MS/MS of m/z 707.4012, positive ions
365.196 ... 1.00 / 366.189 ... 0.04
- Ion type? [2M+Na]+
- Theoretical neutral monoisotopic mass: 342.2056
- MolecularFormula: C19H26N4O2
- Instrument: Bruker timsTOF Pro 2
- CE: 20 eV
- CCS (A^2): 261.9
